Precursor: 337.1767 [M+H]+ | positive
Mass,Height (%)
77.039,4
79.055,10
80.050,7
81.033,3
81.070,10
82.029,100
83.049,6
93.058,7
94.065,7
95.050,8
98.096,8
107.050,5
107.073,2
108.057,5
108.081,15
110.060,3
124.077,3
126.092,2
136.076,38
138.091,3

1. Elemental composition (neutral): C17H24N2O5
2. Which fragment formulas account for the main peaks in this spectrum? 136.076 C8H10NO+, 108.081 C7H10N+, 82.029 C4H4NO+, 81.070 C6H9+, 79.055 C6H7+
3. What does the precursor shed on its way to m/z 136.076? C9H15NO4
4. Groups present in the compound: carboxylic acid; amide; piperidine
5. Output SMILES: Cc1cc(C2(C(=O)N3CCC(C(=O)O)C(C)C3)CCOCC2)on1
6. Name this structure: rac-(3R,4R)-3-methyl-1-[4-(3-methyl-1,2-oxazol-5-yl)oxane-4-carbonyl]piperidine-4-carboxylic acid
7. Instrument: Bruker timsTOF Pro 2
8. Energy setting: 60 eV
9. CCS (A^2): 173.7
